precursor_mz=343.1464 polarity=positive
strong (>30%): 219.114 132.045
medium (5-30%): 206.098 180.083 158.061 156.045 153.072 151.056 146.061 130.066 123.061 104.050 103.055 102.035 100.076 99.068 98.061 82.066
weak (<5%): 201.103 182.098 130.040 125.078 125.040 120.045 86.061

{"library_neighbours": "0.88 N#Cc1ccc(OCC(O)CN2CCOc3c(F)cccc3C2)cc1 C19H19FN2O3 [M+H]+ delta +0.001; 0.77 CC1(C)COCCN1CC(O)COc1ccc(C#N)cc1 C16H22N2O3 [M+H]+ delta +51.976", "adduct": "[M+H]+", "formula": "C19H19FN2O3", "fragments": "180.083 C10H11FNO+, 153.072 C9H10FO+, 151.056 C9H8FO+, 123.061 C8H8F+, 100.076 C5H10NO+, 99.068 C5H9NO+, 98.061 C5H8NO+, 82.066 C5H8N+", "groups": "alcohol, tertiary amine, nitrile, benzene ring, aryl fluoride", "smiles": "N#Cc1ccc(OCC(O)CN2CCOc3cccc(F)c3C2)cc1", "instrument": "Bruker timsTOF Pro 2", "collision_energy": "40 eV", "ccs": "183.3"}
